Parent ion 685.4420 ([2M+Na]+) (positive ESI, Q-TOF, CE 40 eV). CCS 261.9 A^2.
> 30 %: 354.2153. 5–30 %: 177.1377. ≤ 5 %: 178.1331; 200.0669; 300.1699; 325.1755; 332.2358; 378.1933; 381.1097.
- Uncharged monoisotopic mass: 331.2260
- Which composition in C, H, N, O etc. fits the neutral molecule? C19H29N3O2
- Calc. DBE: 7
- Predicted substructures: methoxy, tertiary amine, urea, benzene ring, piperidine
- Give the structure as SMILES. COc1ccc(CNC(=O)N2CCCC3CN(C)CCC32)cc1C
